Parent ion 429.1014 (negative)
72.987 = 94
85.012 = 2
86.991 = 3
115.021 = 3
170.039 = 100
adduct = [M-H]-
formula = C18H18F4N4O2S
fragments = 170.039 C6H8N3OS-
groups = urea, benzene ring, trifluoromethyl, aryl fluoride
smiles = O=C(NCC1(c2cc(F)cc(C(F)(F)F)c2)CC1)Nc1nnc(C2CCCO2)s1
instrument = Bruker timsTOF Pro 2
collision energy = 60 eV
ccs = 204.9
